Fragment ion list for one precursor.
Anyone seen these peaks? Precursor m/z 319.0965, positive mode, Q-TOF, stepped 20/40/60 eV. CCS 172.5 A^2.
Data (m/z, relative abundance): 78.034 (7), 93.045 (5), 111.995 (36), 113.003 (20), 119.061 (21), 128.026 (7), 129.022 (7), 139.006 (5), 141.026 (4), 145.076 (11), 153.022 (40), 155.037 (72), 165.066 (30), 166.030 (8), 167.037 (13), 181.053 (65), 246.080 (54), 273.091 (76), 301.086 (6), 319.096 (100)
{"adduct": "[M+H]+", "formula": "C15H15ClN4O2", "smiles": "N1(c2cccc(C(=O)O)n2)CCN(c2ncccc2Cl)CC1"}
